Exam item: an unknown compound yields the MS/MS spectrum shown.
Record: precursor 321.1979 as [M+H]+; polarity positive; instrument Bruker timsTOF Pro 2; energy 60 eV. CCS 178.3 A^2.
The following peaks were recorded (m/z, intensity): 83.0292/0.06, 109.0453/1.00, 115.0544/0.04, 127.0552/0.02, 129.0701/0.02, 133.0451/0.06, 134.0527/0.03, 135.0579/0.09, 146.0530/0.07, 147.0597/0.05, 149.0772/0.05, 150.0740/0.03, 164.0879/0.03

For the [M+H]+ case the neutral comes to 321.1979 - 1.0073 = 320.1906 Da.
Candidates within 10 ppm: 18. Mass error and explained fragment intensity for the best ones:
C11H25FN8S -0.2 ppm, 76%
C18H25FN2O2 +1.9 ppm, 98%
C11H22F2N8O +6.7 ppm, 78%
C13H23F3N6 -9.4 ppm, 79%
C16H24F4N2 +9.6 ppm, 68%
Note: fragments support C18H25FN2O2 best. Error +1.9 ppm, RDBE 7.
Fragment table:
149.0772 C10H10F+, loss of C8H16N2O2
147.0597 C10H8F+, loss of C8H18N2O2
146.0530 C10H7F+, loss of C8H19N2O2
133.0451 C9H6F+, loss of C9H20N2O2
109.0453 C7H6F+, loss of C11H20N2O2; fluorobenzyl
These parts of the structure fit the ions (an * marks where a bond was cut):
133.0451 *CCC(*)c1ccc(F)cc1
109.0453 *C(*)c1ccc(F)cc1
Compound: CCOC(C(=O)N1CCC(c2ccc(F)cc2)C(N)C1)C1CC1; Formula: C18H25FN2O2
